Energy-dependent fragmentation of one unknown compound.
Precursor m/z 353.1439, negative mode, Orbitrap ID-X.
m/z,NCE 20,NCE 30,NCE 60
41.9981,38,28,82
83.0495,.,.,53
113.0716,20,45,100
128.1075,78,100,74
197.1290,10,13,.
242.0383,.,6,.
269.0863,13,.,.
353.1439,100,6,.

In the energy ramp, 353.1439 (C18H23ClFN2O2-) starts as the base peak and 113.0716 (C5H9N2O-) ends as it.
adduct: [M-H]-
fragments: 269.0863 C13H15ClFN2O-; 197.1290 C10H17N2O2-; 128.1075 C7H14NO-; 113.0716 C5H9N2O-; 41.9981 CNO-
formula: C18H24ClFN2O2
smiles: CN(CC1(O)CCCC1)C(=O)NC1CC(c2ccc(F)c(Cl)c2)C1
name: 3-[3-(3-chloro-4-fluorophenyl)cyclobutyl]-1-[(1-hydroxycyclopentyl)methyl]-1-methylurea
